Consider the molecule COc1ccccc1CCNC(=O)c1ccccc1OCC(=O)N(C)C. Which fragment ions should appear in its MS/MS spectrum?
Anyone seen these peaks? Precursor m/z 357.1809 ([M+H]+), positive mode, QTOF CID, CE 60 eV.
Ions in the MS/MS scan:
86.060 100 C4H8NO+
135.044 97 C8H7O2+
105.070 90 C8H9+
77.038 54 C6H5+
79.054 44 C6H7+
135.081 41 C9H11O+
103.054 31 C8H7+
120.057 19 C8H8O+
